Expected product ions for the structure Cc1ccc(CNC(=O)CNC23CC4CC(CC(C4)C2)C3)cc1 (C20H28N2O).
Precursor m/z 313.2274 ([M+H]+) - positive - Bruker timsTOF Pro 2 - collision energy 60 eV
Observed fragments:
s (> 30 %): 79.0545 [C6H7+], 93.0703 [C7H9+], 107.0859 [C8H11+], 135.1173 [C10H15+]
m (5–30 %): 77.0390 [C6H5+], 81.0701 [C6H9+], 91.0545 [C7H7+]
w (≤ 5 %): 105.0698 [C8H9+], 133.1015 [C10H13+]
Ion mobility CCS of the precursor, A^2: 185.0
